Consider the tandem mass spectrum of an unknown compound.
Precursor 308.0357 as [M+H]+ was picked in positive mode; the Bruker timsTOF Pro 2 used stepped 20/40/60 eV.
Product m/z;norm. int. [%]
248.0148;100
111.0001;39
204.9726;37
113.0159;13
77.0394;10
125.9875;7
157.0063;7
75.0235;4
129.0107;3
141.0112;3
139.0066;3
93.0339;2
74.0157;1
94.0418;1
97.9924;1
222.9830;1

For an [M+H]+ ion, the uncharged species has mass 308.0357 - 1.0073 = 307.0284 Da.
Of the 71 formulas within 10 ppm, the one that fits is C11H14ClNO5S (+1.0 ppm, RDBE 5).
Candidate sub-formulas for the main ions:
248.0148 C9H11ClNO3S+, loss of acetic acid (C2H4O2)
204.9726 C7H6ClO3S+, loss of C4H9NO2
129.0107 C6H6ClO+, loss of C5H9NO4S
113.0159 C6H6Cl+, loss of C5H9NO5S
111.0001 C6H4Cl+, loss of C5H11NO5S
77.0394 C6H5+, loss of C5H10ClNO5S; phenyl
75.0235 C6H3+, loss of C5H12ClNO5S
The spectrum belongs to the C11H14ClNO5S compound COc1ccc(Cl)cc1S(=O)(=O)N(C)CCC(=O)O.
